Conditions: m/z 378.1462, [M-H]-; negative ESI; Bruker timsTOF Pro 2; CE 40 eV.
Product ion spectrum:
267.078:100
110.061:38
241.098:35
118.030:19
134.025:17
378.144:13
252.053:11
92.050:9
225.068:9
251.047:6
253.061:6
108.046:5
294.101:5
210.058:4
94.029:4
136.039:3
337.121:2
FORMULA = C21H21N3O4
SMILES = COc1cccc(NC(=O)c2cccc(NC(=O)Cc3c(C)noc3C)c2)c1
